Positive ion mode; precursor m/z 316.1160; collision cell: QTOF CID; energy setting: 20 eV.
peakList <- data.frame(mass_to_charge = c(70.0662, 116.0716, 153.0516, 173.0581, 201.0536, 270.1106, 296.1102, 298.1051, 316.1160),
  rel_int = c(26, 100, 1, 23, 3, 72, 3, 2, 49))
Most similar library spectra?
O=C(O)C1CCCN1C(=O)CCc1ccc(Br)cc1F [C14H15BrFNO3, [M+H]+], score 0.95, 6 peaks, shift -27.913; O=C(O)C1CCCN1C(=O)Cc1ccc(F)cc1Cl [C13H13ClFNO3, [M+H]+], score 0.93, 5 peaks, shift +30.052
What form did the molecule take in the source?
[M+H]+
Q: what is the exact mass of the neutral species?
315.1082
Candidate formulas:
C11H26NO3PS2 (-1.4 ppm), C15H16F3NO3 (+1.6 ppm), C18H18FNOS (-1.9 ppm), C8H22ClN7S2 (+6.5 ppm), C13H16ClF2N5 (+7.9 ppm); 49 CHNOPSFCl formulas within 10 ppm
Neutral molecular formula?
C15H16F3NO3
Which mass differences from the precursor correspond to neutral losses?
CH2O2 (formic acid (or H2O + CO)) to 270.1106
Which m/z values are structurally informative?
70.0662 = pyrrolinium (proline/pyrrolidine immonium)
In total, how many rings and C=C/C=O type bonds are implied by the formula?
7
Groups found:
carboxylic acid, amide, benzene ring, pyrrolidine, trifluoromethyl
What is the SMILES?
O=C(O)C1CCCN1C(=O)CCc1ccc(C(F)(F)F)cc1
Give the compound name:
1-{3-[4-(trifluoromethyl)phenyl]propanoyl}pyrrolidine-2-carboxylic acid
